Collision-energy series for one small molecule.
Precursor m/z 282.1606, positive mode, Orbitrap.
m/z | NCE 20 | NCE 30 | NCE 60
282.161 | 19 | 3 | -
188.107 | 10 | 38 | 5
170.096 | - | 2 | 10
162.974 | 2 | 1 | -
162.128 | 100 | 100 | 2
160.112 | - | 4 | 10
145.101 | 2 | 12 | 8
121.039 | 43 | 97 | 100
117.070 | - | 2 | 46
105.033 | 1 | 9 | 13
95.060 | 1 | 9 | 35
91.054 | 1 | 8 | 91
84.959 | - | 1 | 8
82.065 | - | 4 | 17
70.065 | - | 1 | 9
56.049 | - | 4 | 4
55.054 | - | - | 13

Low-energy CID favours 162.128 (C11H16N+), whereas high-energy CID favours 121.039 (C6H5N2O+).
Ionized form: [M+H]+. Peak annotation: 188.107 C12H14NO+, 162.128 C11H16N+, 160.112 C11H14N+, 145.101 C11H13+, 121.039 C6H5N2O+, 117.070 C9H9+, 95.060 C5H7N2+, 91.054 C7H7+. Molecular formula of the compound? C17H19N3O. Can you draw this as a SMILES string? O=C(Nc1ccncc1)N1CCCCC1c1ccccc1.
